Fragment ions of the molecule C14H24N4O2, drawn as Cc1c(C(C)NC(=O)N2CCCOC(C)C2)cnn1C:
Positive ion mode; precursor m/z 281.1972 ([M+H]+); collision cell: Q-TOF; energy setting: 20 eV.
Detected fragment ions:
Peak m/z = 123.093 97.077 142.087 116.108 166.098 185.129 281.198
norm. int. = 1.00 0.40 0.24 0.18 0.13 0.09 0.09
annotation = [C7H11N2+] [C5H9N2+] [C7H12NO2+] [C6H14NO+] [C8H12N3O+] [C9H17N2O2+] [C14H25N4O2+]
